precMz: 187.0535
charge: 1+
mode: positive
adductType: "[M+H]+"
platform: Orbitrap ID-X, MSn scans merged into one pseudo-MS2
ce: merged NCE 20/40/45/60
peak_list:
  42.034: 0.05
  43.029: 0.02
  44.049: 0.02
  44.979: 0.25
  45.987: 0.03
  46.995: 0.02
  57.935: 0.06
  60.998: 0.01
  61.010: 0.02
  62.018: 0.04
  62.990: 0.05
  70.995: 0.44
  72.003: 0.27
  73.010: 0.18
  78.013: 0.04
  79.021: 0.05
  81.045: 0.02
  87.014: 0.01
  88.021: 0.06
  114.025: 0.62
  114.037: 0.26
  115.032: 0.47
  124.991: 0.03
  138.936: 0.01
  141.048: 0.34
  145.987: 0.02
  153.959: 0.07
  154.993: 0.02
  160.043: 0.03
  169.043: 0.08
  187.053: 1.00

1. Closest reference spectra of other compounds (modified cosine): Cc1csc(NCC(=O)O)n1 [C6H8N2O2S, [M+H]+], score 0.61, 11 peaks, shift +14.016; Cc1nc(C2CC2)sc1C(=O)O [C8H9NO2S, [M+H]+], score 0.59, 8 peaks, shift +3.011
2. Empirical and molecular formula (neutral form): C7H10N2O2S
3. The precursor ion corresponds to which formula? C7H11N2O2S+
4. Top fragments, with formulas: 141.048 C6H9N2S+; 115.032 C4H7N2S+; 114.025 C4H6N2S+
5. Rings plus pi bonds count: 4
6. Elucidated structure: Cc1csc(NC(C)C(=O)O)n1
7. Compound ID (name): 2-[(4-methyl-1,3-thiazol-2-yl)amino]propanoic acid
